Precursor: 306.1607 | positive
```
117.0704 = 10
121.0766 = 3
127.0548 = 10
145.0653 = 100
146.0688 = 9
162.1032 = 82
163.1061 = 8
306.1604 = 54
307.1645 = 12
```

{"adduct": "[M+H]+", "neutral_mass": "305.1528", "candidate_formulas": "C19H19N3O (+2.0 ppm), C7H22F2N7O2P (-2.1 ppm), C17H24NO2P (-3.4 ppm), C11H23F4N3S (-4.8 ppm), C13H24ClN3O3 (+9.2 ppm); 23 CHNOPSFCl formulas within 10 ppm", "formula": "C19H19N3O", "name": "N-(2-cyanoethyl)-2-phenyl-N-[(pyridin-2-yl)methyl]cyclopropane-1-carboxamide", "smiles": "N#CCCN(Cc1ccccn1)C(=O)C1CC1c1ccccc1", "instrument": "Bruker timsTOF Pro 2", "collision_energy": "20 eV", "ccs": "172.3"}
